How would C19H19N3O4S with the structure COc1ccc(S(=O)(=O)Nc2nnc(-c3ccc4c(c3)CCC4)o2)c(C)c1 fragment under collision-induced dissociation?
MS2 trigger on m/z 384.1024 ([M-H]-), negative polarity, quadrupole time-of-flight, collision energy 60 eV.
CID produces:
BEGIN PEAKS
63.9646; 28
106.0429; 327
121.0659; 373 C8H9O-
122.0365; 75
146.0488; 535 C8H6N2O-
185.0277; 100 C8H9O3S-
210.0105; 999
225.0339; 233
END PEAKS
Ion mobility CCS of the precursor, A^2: 196.5
